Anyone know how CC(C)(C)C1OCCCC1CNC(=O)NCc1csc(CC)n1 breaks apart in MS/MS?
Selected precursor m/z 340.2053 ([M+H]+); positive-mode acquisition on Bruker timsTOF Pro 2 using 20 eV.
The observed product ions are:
strong (>30%): 143.065 340.207
medium (5-30%): 126.038 169.044 172.170
Collision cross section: 187.5
